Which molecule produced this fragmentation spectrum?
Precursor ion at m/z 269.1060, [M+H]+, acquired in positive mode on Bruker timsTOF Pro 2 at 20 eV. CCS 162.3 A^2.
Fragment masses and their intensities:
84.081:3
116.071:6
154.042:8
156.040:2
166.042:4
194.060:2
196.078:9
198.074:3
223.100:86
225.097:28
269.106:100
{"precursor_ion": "C13H18ClN2O2+", "formula": "C13H17ClN2O2", "smiles": "CC(C(=O)O)N1CCN(c2ccc(Cl)cc2)CC1"}
